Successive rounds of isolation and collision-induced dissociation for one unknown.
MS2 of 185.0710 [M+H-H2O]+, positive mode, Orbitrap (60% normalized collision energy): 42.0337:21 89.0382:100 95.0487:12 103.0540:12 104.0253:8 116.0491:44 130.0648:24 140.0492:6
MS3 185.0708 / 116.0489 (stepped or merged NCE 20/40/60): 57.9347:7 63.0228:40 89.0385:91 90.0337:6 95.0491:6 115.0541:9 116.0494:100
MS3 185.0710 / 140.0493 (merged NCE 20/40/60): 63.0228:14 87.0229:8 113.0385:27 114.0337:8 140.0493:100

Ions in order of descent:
C11H9N2O+, minus CH3NO gives C10H6N+
Which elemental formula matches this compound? C11H10N2O2. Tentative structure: OC(=O)c1ccccc1-n1ccc(C)n1.
